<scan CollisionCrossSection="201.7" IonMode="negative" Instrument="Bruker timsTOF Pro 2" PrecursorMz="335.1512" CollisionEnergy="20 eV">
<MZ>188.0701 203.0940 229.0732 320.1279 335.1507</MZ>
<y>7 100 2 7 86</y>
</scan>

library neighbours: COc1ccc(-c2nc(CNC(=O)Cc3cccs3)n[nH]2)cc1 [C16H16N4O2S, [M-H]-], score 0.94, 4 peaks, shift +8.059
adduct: [M-H]-
candidate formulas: C19H20N4O2 (-0.4 ppm), C16H24ClF3N2 (+1.4 ppm), C14H23F3N4S (-3.2 ppm), C7H17F5N10 (+8.0 ppm); 41 CHNOPSFCl formulas within 10 ppm
formula: C19H20N4O2
neutral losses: CH3 (a methyl radical) to 320.1279
smiles: COc1ccc(-c2nc(CNC(=O)Cc3ccccc3C)n[nH]2)cc1
